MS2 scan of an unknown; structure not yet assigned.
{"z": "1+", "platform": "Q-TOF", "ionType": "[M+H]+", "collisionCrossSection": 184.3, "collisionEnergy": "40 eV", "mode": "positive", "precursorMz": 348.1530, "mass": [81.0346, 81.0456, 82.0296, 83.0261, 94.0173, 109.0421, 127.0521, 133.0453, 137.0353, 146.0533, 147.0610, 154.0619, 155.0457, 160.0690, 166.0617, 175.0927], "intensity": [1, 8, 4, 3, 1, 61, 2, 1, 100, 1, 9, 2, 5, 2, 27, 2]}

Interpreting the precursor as [M+H]+ gives M = 348.1530 - 1.0073, i.e. 347.1457 Da.
Accurate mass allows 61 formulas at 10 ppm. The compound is C18H19F2N3O2 (+3.4 ppm, 10 rings plus double bonds).
Fragment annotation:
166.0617 C7H8N3O2+, loss of C11H12F2
147.0610 C10H8F+, loss of C8H12FN3O2
137.0353 C6H5N2O2+, loss of C12H15F2N
Pieces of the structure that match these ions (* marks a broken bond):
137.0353 *C(=O)c1ccc(OC)nn1
Result: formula C18H19F2N3O2, SMILES COc1ccc(C(=O)N2CCC(C(F)c3ccccc3F)CC2)nn1
